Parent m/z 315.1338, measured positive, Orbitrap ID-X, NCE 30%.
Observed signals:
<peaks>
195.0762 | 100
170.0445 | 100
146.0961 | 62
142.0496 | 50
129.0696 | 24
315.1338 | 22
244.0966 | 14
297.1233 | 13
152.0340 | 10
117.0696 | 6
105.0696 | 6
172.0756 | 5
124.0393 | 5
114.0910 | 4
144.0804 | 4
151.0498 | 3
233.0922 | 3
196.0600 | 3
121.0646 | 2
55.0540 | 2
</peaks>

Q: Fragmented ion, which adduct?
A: [M+H]+
Q: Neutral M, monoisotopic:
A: 314.1267
Q: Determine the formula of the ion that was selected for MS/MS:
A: C17H19N2O4+
Q: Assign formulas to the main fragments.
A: 297.1233 C17H17N2O3+, 195.0762 C9H11N2O3+, 172.0756 C11H10NO+, 152.0340 C7H6NO3+, 146.0961 C10H12N+, 129.0696 C10H9+, 117.0696 C9H9+, 105.0696 C8H9+
Q: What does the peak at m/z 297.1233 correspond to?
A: C17H17N2O3+
Q: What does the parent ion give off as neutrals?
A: H2O (water) to 297.1233
Q: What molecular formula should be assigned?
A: C17H18N2O4
Q: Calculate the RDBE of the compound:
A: 10
Q: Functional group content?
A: amide, methoxy, benzene ring, pyridine, morpholine
Q: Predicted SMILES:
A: COc1c[nH]c(C(=O)N2CCOC(c3ccccc3)C2)cc1=O
